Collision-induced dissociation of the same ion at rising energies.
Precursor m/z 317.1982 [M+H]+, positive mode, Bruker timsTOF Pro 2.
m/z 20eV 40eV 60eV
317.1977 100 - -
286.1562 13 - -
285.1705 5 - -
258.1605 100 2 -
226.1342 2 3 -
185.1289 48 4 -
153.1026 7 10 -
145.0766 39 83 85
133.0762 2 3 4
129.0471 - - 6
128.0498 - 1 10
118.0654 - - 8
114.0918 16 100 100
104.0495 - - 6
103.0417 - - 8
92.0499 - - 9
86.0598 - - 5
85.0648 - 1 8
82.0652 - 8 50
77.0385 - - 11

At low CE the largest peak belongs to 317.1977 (C17H25N4O2+); by high CE, 114.0918 (C6H12NO+) is largest.
Question: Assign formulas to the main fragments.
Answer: 286.1562 C16H20N3O2+; 258.1605 C15H20N3O+; 185.1289 C9H17N2O2+; 153.1026 C8H13N2O+; 145.0766 C9H9N2+; 114.0918 C6H12NO+; 82.0652 C5H8N+; 77.0385 C6H5+
Question: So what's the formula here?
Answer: C17H24N4O2
Question: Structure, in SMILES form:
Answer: CNC(=O)C1(COC)CCCN1Cc1nc2ccccc2n1C
